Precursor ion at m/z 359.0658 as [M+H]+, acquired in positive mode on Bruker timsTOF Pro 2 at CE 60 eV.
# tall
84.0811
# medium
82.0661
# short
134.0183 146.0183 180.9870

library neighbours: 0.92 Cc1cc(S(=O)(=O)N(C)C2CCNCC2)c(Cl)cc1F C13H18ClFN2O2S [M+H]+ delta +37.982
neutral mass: 358.0576
formula: C15H19ClN2O2S2
smiles: Cc1sc2ccc(Cl)cc2c1S(=O)(=O)N(C)C1CCNCC1
